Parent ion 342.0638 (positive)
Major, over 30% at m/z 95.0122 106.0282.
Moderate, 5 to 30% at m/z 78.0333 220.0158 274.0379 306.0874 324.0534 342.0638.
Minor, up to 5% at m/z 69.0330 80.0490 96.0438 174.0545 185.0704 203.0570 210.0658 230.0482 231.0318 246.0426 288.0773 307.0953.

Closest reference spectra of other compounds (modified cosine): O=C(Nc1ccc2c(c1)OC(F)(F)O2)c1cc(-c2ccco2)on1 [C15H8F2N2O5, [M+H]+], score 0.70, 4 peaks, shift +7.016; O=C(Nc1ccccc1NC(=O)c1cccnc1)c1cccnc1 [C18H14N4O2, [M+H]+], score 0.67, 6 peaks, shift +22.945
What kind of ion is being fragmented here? [M+H]+
Chemical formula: C17H12ClN3O3
Fragment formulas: 324.0534 C17H11ClN3O2+; 274.0379 C13H9ClN3O2+; 106.0282 C6H4NO+; 95.0122 C5H3O2+; 78.0333 C5H4N+
What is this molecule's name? N-[3-chloro-4-(2-furoylamino)phenyl]nicotinamide
Canonical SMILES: O=C(Nc1ccc(NC(=O)c2ccco2)c(Cl)c1)c1cccnc1
MS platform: Orbitrap ID-X
Which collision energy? 45% (normalized)
